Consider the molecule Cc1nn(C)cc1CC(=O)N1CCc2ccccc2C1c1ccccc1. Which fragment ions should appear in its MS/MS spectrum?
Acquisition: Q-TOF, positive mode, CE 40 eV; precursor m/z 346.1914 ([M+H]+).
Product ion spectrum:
Big peaks (over 30%)	109.0764 [C6H9N2+]
Mid-size peaks (5 to 30%)	137.0714 [C7H9N2O+] / 193.1017 [C15H13+] / 132.0811 [C9H10N+] / 91.0544 [C7H7+] / 346.1917 [C22H24N3O+] / 210.1279 [C15H16N+] / 115.0546 [C9H7+] / 178.0781 [C14H10+]
Small peaks (up to 5%)	166.0974 [C8H12N3O+] / 68.0494 [C4H6N+] / 181.1010 [C14H13+]
